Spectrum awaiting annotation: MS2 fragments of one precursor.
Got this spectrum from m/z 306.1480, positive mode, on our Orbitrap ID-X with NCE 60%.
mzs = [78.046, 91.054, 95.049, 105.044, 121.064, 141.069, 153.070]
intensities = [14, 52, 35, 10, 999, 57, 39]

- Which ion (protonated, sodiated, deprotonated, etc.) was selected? [M+H]+
- Assigned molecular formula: C20H19NO2
- What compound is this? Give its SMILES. COc1ccc(CNC(=O)Cc2cccc3ccccc23)cc1
